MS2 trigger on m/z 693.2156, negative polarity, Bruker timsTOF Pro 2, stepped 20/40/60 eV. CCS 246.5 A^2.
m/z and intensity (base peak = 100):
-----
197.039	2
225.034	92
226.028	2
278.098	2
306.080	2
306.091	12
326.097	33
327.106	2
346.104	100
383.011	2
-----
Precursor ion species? [2M-H]-. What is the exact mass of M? 347.1115. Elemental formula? C14H19F2N3O3S. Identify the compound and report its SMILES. CNS(=O)(=O)c1cccc(CNC(=O)N2CCCC2C(F)F)c1.
